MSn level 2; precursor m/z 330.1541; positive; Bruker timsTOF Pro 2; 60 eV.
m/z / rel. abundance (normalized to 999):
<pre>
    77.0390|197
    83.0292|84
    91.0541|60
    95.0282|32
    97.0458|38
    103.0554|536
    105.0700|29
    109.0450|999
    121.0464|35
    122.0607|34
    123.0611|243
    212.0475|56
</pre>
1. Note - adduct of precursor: [M+H]+
2. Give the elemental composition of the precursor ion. C16H25FNO3S+
3. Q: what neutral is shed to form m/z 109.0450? C9H19NO3S
4. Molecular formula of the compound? C16H24FNO3S
5. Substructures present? amide; benzene ring; aryl fluoride
6. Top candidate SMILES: CC(C)S(=O)(=O)CC(=O)NC(c1cccc(F)c1)C(C)(C)C
